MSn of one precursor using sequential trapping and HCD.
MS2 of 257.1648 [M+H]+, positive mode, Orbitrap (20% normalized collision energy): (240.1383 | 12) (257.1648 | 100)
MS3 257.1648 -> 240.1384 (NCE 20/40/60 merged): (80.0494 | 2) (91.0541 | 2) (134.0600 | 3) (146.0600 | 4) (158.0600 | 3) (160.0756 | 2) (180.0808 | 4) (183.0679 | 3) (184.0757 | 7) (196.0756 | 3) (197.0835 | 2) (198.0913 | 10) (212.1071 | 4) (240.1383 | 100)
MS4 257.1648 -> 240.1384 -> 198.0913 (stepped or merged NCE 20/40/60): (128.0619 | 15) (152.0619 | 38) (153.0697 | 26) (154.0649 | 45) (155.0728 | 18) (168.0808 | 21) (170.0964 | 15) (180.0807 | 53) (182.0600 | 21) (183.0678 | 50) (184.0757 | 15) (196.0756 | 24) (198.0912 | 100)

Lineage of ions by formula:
C16H21N2O+ -(H3N)-> C16H18NO+ -(C3H6)-> C13H12NO+
- Identify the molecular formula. C16H20N2O
- Class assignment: Organoheterocyclic compounds / Phenanthrolines
- Structure, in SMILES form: N1CCCC2C3C=C(C)CC12c1ccc(=O)[nH]c1C3
- Name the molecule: huperzine b
- Taxonomic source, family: Lycopodiaceae
